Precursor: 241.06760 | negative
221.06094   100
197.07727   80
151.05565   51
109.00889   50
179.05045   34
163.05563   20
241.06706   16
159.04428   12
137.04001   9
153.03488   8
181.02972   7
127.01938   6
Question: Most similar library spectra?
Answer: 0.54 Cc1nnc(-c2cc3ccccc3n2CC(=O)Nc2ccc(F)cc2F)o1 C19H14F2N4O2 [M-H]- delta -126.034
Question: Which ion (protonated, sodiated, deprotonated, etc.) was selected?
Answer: [M-H]-
Question: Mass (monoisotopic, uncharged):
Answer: 242.0755
Question: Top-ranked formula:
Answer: C12H12F2O3
Question: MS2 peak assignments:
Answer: 221.06094 C12H10FO3-; 197.07727 C11H11F2O-; 179.05045 C10H8FO2-
Question: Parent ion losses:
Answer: FH (hydrogen fluoride) to 221.06094; CO2 (carbon dioxide) to 197.07727
Question: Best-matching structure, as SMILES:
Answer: OC(=O)C1(c2ccc(F)cc2F)CCOCC1
Question: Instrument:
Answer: Orbitrap ID-X
Question: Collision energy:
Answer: 15% (normalized)
